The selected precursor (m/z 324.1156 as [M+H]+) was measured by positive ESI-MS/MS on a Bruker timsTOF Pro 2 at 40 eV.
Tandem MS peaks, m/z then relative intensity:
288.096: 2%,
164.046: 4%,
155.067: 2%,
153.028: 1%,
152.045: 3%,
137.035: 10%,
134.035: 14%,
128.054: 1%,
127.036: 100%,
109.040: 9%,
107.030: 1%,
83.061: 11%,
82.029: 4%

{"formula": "C15H15F2N3O3", "smiles": "CC(CNC(=O)c1c(C(=O)O)cnn1C)c1cc(F)cc(F)c1"}
